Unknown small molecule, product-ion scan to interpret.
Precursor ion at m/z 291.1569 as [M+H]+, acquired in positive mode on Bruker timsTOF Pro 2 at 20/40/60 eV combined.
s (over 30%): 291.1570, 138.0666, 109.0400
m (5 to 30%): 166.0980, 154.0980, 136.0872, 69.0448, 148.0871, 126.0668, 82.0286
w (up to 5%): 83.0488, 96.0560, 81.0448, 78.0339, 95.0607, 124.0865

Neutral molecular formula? C13H18N6O2
Structure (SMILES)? COc1ccnc(NCC2CCOC2c2nnc(C)[nH]2)n1
